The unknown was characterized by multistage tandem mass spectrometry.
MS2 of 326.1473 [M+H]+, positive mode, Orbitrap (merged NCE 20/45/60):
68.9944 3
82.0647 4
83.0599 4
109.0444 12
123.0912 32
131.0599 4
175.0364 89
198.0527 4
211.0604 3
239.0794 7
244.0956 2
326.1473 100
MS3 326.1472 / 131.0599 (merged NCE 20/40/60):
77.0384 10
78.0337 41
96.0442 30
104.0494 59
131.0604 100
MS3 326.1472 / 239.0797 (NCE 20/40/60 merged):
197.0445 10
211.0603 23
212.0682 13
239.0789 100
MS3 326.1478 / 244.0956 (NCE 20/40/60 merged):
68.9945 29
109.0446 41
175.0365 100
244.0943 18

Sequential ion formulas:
C16H19F3N3O+, minus C8H12F3NO gives C8H7N2+
C16H19F3N3O+, minus C4H6N2 gives C12H13F3NO+
{"formula": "C16H18F3N3O", "smiles": "Cc1nccn1CC1CN(Cc2ccc(OC(F)(F)F)cc2)C1", "name": "2-methyl-1-[(1-{[4-(trifluoromethoxy)phenyl]methyl}azetidin-3-yl)methyl]-1H-imidazole"}
